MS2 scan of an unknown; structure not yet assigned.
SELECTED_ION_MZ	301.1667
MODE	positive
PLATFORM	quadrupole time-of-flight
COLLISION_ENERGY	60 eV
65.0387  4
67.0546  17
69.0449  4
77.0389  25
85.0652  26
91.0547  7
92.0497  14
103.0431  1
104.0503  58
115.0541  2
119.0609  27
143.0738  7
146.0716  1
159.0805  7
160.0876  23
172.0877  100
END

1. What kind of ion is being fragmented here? [M+H]+
2. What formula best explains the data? C16H20N4O2
3. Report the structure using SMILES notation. CC1CCC(C(=O)NCCc2nc(-c3ccccc3)n[nH]2)O1
